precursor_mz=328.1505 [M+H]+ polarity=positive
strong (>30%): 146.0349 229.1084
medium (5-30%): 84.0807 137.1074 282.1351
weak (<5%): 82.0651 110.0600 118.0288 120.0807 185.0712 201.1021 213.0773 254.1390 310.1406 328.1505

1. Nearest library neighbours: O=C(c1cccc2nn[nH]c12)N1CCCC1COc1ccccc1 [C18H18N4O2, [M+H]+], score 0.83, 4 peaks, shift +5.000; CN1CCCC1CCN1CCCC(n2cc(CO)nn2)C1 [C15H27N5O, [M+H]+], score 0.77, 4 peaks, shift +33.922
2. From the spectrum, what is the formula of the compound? C15H17N7O2
3. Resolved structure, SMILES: c1(C(=O)N2CCCC(n3cc(CO)nn3)C2)ccc2n[nH]nc2c1
4. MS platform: Orbitrap ID-X
5. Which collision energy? NCE 20
